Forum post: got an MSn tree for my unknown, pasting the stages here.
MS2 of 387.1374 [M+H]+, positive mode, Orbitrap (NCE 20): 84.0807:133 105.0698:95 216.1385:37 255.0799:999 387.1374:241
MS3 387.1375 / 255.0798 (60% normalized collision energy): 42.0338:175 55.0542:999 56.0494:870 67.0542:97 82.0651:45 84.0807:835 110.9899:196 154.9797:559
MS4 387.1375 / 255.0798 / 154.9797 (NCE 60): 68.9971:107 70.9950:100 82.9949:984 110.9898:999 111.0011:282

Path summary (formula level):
C20H23N2O4S+, minus C9H8O gives C11H15N2O3S+, minus C5H12N2 gives C6H3O3S+
Formula: C20H22N2O4S. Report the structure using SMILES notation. c1(C(=O)NC2CCN(C(=O)CCc3ccccc3)CC2)ccc(C(=O)O)s1. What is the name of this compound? 5-{[1-(3-phenylpropanoyl)piperidin-4-yl]carbamoyl}thiophene-2-carboxylic acid.
